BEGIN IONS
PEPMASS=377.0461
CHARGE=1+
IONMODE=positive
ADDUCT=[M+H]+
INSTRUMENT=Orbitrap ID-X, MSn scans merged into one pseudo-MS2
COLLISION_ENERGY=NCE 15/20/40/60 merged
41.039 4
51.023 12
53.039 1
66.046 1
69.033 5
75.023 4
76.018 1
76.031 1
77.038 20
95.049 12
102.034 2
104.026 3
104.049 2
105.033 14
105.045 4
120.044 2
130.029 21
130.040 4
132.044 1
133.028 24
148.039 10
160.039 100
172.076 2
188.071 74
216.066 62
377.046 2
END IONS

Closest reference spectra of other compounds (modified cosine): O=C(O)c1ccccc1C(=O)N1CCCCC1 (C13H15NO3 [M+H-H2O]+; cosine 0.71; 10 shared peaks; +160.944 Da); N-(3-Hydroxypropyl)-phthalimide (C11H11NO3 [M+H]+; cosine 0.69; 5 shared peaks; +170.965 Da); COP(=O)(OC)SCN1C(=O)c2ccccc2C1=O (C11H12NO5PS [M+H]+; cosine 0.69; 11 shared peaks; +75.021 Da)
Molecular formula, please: C18H14Cl2N2O3
Assigned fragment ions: 216.066 C12H10NO3+; 188.071 C11H10NO2+; 160.039 C9H6NO2+; 133.028 C8H5O2+; 130.029 C8H4NO+; 105.033 C7H5O+; 77.038 C6H5+; 51.023 C4H3+
Peaks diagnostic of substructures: 105.033 = benzoyl; 77.038 = phenyl
What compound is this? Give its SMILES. O=C(CCCN1C(=O)c2ccccc2C1=O)Nc1cccc(Cl)c1Cl
